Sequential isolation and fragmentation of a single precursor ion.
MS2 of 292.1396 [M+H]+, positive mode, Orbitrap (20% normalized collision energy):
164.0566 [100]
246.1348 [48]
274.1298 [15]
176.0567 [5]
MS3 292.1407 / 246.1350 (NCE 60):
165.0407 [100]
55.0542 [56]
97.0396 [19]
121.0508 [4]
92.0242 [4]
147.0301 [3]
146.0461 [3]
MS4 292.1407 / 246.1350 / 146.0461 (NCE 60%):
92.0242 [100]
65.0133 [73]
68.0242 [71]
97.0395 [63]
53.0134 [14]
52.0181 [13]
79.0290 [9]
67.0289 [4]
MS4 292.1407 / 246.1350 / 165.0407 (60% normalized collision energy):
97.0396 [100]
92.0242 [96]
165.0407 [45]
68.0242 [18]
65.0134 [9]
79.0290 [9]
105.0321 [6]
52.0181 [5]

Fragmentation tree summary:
C13H18N5O3+, minus CH2O2 gives C12H16N5O+, minus C6H12O gives C6H4N5+
1. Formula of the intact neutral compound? C13H17N5O3
2. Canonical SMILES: O=C(NCC(CC)(CC)C(=O)O)c1nc2ncccn2n1
